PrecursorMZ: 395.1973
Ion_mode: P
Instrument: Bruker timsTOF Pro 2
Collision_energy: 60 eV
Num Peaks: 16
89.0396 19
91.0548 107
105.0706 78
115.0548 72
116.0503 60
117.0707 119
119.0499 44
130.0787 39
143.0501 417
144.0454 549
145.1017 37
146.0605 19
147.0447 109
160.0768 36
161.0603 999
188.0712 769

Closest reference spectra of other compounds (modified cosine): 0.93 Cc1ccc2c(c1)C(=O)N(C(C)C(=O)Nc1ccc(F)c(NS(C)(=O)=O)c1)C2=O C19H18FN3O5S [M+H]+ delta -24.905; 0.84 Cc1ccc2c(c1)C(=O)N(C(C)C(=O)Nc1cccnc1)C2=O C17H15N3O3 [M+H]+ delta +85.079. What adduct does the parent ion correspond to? [M+H]+. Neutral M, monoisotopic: 394.1893. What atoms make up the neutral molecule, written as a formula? C23H26N2O4. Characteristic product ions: 91.0548 = benzyl/tropylium. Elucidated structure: c1cccc(C(CNC(=O)C(C)N2C(=O)c3ccc(C)cc3C2=O)CC(C)O)c1.
